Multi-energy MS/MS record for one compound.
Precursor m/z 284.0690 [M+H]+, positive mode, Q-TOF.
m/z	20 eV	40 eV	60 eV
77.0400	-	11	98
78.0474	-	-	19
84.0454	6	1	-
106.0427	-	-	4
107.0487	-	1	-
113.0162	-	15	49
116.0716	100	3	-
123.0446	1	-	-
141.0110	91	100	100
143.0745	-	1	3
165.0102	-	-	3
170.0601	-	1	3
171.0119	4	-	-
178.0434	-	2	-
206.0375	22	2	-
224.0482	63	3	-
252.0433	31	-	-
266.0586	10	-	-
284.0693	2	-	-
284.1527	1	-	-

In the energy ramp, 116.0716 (C5H10NO2+) starts as the base peak and 141.0110 (C7H6ClO+) ends as it.
- From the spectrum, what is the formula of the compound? C13H14ClNO4
- What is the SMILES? c1cc(Cl)cc(CC(=O)NC2(C(=O)OC)CC2)c1O
- What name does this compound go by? methyl 1-[2-(5-chloro-2-hydroxyphenyl)acetamido]cyclopropane-1-carboxylate
